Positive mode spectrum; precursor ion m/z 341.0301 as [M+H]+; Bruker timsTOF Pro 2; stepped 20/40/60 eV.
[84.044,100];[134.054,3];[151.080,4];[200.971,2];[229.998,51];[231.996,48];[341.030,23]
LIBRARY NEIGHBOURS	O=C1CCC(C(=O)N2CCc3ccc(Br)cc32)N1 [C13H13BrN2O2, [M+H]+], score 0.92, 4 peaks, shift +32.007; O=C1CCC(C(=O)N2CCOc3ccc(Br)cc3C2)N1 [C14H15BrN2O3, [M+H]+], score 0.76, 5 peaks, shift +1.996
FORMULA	C14H14BrFN2O2
SMILES	O=C1CCC(C(=O)N2CCc3c(Br)ccc(F)c3C2)N1
